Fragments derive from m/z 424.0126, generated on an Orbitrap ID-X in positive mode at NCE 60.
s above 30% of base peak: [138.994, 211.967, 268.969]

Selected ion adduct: [M+H]+. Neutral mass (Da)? 423.0057. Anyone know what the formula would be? C17H12Cl3N5O2. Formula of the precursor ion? C17H13Cl3N5O2+. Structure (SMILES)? c1c(Cn2nnc(C(N)=O)c2N)cc(Cl)c(C(=O)c2ccc(Cl)cc2)c1Cl. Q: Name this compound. Carboxyamidotriazole.
